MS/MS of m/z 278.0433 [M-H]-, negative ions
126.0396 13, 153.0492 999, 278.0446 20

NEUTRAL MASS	279.0500
FORMULA	C12H13N3OS2
SMILES	O=C(Nc1ccsc1)Nc1nc2c(s1)CCCC2
INSTRUMENT	Bruker timsTOF Pro 2
COLLISION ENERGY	20 eV
CCS	166.9
